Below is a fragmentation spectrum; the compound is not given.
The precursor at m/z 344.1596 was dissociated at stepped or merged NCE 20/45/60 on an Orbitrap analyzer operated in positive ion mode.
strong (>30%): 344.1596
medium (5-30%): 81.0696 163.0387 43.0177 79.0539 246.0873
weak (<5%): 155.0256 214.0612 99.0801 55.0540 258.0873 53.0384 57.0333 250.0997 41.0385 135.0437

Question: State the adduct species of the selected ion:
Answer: [M+H]+
Question: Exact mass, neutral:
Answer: 343.1532
Question: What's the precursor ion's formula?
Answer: C18H22N3O4+
Question: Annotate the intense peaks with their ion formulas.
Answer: 246.0873 C12H12N3O3+; 214.0612 C11H8N3O2+; 163.0387 C9H7O3+; 99.0801 C6H11O+; 81.0696 C6H9+; 79.0539 C6H7+; 55.0540 C4H7+; 43.0177 C2H3O+
Question: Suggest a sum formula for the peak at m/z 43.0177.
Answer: C2H3O+
Question: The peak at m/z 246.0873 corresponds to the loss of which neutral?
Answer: C6H10O
Question: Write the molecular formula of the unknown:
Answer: C18H21N3O4
Question: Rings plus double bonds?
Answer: 10
Question: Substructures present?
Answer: ester, amide, methoxy, benzene ring, pyrazole
Question: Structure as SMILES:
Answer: COC(=O)c1ccc(C(=O)Nc2cnn(CC3CCCCO3)c2)cc1
